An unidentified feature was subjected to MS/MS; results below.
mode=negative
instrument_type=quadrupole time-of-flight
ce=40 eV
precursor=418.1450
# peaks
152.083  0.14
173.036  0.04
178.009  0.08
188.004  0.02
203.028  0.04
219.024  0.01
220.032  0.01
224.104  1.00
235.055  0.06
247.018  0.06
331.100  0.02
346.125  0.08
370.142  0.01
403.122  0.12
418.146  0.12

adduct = [M-H]-
formula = C20H25N3O5S
smiles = CCOC(=O)N1CCC(C(=O)Nc2nc(-c3ccc(OC)cc3OC)cs2)CC1
name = ethyl 4-{[4-(2,4-dimethoxyphenyl)-1,3-thiazol-2-yl]carbamoyl}piperidine-1-carboxylate
